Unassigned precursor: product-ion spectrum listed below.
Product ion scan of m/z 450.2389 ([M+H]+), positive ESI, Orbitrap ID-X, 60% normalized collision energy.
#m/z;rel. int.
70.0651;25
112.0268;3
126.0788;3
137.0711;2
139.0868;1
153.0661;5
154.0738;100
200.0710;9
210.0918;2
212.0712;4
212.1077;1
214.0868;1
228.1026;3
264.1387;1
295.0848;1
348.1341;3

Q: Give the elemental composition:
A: C26H31N3O4
Q: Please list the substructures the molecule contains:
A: lactam; benzene ring; piperazine; pyrrolidine
Q: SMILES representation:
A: C=CC(C)(C)C1(CC2NC(=O)C3CCCN3C2=O)C(=O)Nc2cc3c(cc21)C=CC(C)(C)O3
Q: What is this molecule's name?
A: Asperversiamide H
